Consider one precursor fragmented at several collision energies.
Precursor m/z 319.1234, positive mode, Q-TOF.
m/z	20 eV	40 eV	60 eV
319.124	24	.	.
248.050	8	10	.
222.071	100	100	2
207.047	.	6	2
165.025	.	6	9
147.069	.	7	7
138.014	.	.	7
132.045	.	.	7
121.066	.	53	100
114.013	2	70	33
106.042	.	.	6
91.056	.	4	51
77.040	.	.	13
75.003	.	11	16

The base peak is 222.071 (C10H12N3OS+) when the collision energy is low and 121.066 (C8H9O+) when it is high.
- How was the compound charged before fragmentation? [M+H]+
- Molecular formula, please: C15H18N4O2S
- Please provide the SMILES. COc1cccc(Cc2nnc(NC(=O)NCC3CC3)s2)c1
